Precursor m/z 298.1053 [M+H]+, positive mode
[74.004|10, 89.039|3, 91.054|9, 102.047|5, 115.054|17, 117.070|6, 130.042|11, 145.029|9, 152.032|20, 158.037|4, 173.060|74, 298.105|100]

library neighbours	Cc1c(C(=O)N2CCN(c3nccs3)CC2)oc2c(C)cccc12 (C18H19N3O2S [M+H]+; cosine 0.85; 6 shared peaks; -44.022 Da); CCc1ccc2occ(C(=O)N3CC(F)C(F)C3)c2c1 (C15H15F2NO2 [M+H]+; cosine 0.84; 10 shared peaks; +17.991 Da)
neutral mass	297.0977
candidate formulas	C15H14F3NO2 (+1.2 ppm), C12H15F4NO3 (-2.6 ppm), C11H16N5O3P (-3.5 ppm); 38 CHNOPSFCl formulas within 10 ppm
formula	C15H14F3NO2
precursor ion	C15H15F3NO2+
fragments	173.060 C11H9O2+; 152.032 C5H5F3NO+; 145.029 C9H5O2+; 130.042 C9H6O+; 117.070 C9H9+; 115.054 C9H7+; 102.047 C8H6+; 91.054 C7H7+
groups	amide, benzene ring, furan, trifluoromethyl
smiles	c12cc(CC)ccc1occ2C(=O)N1CC(C(F)(F)F)C1
instrument	Bruker timsTOF Pro 2
collision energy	stepped 20/40/60 eV
ccs	163.7
